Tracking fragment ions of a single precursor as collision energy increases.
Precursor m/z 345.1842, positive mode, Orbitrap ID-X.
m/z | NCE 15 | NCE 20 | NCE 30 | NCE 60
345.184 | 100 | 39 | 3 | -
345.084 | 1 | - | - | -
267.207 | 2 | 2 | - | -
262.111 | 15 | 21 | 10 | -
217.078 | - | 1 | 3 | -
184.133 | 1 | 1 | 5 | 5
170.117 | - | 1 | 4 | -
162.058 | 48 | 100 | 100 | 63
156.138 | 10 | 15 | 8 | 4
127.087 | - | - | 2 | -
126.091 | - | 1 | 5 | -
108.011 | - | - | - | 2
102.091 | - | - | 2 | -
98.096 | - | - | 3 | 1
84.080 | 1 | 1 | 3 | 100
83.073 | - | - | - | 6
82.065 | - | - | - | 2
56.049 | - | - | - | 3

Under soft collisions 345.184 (C16H29N2O4S+) leads; under hard collisions 84.080 (C5H10N+) leads.
Q: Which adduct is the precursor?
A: [M+H]+
Q: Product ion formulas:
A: 162.058 C6H12NO2S+, 156.138 C9H18NO+, 84.080 C5H10N+
Q: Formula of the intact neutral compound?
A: C16H28N2O4S
Q: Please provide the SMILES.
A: CS(=O)(=O)N1CCCCC1C(=O)N1CCC(C2CCOCC2)C1
Q: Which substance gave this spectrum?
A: 1-methanesulfonyl-2-[3-(oxan-4-yl)pyrrolidine-1-carbonyl]piperidine
